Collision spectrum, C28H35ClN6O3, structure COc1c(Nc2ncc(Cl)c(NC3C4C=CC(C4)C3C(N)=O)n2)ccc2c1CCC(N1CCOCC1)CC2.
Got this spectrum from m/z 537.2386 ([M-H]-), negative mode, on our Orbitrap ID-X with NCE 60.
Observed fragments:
BIG PEAKS (over 30%): 412.1528 [C21H23ClN5O2-] | MID-SIZE PEAKS (5 to 30%): 260.1515 / 263.0918 / 376.1760 / 387.1449 / 413.1606 / 428.1848 [C22H27ClN5O2-] / 456.1668 [C22H25ClN6O3-]
